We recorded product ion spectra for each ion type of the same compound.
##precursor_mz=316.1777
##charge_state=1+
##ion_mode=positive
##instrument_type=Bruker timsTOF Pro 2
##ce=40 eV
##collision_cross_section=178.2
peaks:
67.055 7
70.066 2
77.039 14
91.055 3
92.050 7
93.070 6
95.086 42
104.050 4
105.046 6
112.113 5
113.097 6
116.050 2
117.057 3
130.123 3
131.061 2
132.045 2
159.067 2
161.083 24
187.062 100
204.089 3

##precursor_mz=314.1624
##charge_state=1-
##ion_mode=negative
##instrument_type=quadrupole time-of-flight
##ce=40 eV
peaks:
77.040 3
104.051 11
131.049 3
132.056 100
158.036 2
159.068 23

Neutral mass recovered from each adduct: 315.1704 from 316.1777 as [M+H]+, 315.1697 from 314.1624 as [M-H]-.
{"formula": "C16H21N5O2", "fragments": "from the [M+H]+ precursor, 187.062 C9H7N4O+, 161.083 C8H9N4+, 95.086 C7H11+, 92.050 C6H6N+, 77.039 C6H5+", "smiles": "CC1(CNC(=O)Nc2cnn(-c3ccccc3)n2)CCCCO1"}
